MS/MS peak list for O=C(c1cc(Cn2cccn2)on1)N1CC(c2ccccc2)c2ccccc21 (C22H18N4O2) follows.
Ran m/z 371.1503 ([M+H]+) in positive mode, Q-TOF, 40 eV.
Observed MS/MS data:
mz:222.0918 ab:0.25 [C15H12NO+]
mz:204.0814 ab:1.00 [C15H10N+]
mz:203.0733 ab:0.03 [C15H9N+]
mz:194.0969 ab:0.30 [C14H12N+]
mz:193.0890 ab:0.03 [C14H11N+]
mz:177.0704 ab:0.03 [C14H9+]
mz:167.0859 ab:0.04 [C13H11+]
CCS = 189.9
